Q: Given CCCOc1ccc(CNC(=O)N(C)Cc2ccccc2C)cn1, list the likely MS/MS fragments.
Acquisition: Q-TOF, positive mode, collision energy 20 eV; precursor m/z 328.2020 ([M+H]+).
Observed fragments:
(328.202, 100) C19H26N3O2+, (286.155, 65) C16H20N3O2+, (151.051, 19) C7H7N2O2+, (193.097, 18) C10H13N2O2+, (136.112, 10) C9H14N+, (105.070, 9) C8H9+
